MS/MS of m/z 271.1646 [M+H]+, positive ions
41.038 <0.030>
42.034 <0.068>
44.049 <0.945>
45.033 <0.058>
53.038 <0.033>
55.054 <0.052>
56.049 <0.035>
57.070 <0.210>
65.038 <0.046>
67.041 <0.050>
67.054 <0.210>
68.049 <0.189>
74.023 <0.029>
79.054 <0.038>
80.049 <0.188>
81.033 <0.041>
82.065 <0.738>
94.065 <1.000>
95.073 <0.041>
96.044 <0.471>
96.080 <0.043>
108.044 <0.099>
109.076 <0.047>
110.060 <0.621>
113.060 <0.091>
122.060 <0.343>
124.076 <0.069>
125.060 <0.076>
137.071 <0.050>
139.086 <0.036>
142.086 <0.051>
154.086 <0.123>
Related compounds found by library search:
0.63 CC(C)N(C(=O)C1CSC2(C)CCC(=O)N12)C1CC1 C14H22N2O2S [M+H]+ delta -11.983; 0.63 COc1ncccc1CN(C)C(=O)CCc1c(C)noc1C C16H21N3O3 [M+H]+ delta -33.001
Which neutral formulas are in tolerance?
C8H23ClN6O2 (+0.8 ppm), C7H23N6O3P (+1.5 ppm), C13H22N2O4 (-2.3 ppm), C14H23FN2S (+2.7 ppm), C12H25F2O2P (+4.8 ppm); 7 CHNOPSFCl formulas within 5 ppm
Candidate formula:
C13H22N2O4
Ion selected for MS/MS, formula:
C13H23N2O4+
Formula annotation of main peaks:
110.060 C6H8NO+, 96.044 C5H6NO+, 94.065 C6H8N+, 82.065 C5H8N+, 44.049 C2H6N+
Neutral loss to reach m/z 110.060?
C7H15NO3
Structure, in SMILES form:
COC(=O)C1CNCC12CN(C(=O)OC(C)(C)C)C2
Instrument:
Orbitrap ID-X
Which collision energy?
NCE 60
